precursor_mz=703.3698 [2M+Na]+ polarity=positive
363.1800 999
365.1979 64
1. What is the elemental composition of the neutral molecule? C19H24N4O2
2. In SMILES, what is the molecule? O=C(c1ccc(N2CCOCC2)cc1)N1CCCC(n2cccn2)C1
3. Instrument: Bruker timsTOF Pro 2
4. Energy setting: 60 eV
5. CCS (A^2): 275.5
